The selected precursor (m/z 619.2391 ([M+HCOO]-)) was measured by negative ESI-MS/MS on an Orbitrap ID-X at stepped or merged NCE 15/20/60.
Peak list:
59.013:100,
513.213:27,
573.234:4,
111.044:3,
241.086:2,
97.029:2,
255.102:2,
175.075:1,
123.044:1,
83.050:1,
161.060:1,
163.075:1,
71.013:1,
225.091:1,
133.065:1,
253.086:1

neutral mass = 574.2414
precursor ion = C31H39O13-
fragments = 573.234 C30H37O11-, 513.213 C28H33O9-, 59.013 C2H3O2-
neutral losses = CH2O2 (formic acid from the adduct) to 573.234
formula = C30H38O11
rdbe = 12
class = Lipids and lipid-like molecules > Prenol lipids
np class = Terpenoids > Triterpenoids > Limonoids
groups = ester; ketone; alcohol; furan; steroid-type tetracycle
smiles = CC(=O)OC1CC(O)C23COC(O)C1(C)C2CC(O)C1(C)C2C(=O)CC(c4ccoc4)C2(C)C(OC(C)=O)C(=O)C13
name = Isochuanliansu
reported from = Melia azedarach
